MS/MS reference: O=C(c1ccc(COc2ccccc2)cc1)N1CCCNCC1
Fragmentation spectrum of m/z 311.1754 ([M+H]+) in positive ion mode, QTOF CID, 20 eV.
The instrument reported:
Minor:
99.0923, 175.0999, 217.1337, 218.1417
Moderate:
118.0422, 268.1331
Major:
211.0760, 311.1758
Collision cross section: 186.8
